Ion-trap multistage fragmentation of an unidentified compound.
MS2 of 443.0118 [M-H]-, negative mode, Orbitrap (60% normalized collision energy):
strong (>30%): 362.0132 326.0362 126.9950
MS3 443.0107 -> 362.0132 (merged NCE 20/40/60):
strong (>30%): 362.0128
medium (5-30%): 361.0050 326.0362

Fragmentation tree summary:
C22H14Cl3N2O2- -(CH4ClNO)-> C21H10Cl2NO-
1. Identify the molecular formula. C22H15Cl3N2O2
2. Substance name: ZT-1a
3. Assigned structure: Cc1cc(C(C#N)c2ccc(Cl)cc2)c(Cl)cc1NC(=O)c1cc(Cl)ccc1O
